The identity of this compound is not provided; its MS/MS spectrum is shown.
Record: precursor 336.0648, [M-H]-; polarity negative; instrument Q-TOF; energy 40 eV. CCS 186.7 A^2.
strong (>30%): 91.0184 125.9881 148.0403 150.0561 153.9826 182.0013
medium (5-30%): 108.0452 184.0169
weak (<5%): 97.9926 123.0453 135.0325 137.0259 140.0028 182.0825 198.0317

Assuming [M-H]-, what neutral mass results? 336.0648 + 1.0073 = 337.0721 Da.
10 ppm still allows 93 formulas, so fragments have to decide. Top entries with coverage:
C11H13F2N3O7 -0.2 ppm, 100%
C16H16ClNO5 +1.1 ppm, 100%
C15H16NO6P +1.6 ppm, 100%
Tie-break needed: C16H16ClNO5 = C11H13F2N3O7 on fragment coverage. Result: C16H16ClNO5 (+1.1 ppm, RDBE 9).
Given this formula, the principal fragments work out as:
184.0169 C8H7ClNO2-, loss of C8H8O3
182.0013 C8H5ClNO2-, loss of C8H10O3
153.9826 C7H3ClO2-, loss of C9H12NO3
150.0561 C8H8NO2-, loss of C8H7ClO3
148.0403 C8H6NO2-, loss of C8H9ClO3
125.9881 C6H3ClO-, loss of C10H12NO4
91.0184 C6H3O-, loss of C10H12ClNO4
Fragments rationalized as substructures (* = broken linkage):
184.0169 *N(C)C(=O)c1ccc(O)c(Cl)c1
182.0013 *N(C)C(=O)c1ccc(O)c(Cl)c1
153.9826 *C(=O)c1ccc(O)c(Cl)c1
148.0403 *c1cc(C(=O)N(*)C)ccc1O
So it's COC(=O)c1cc(CN(C)C(=O)c2ccc(O)c(Cl)c2)oc1C, which fits C16H16ClNO5.
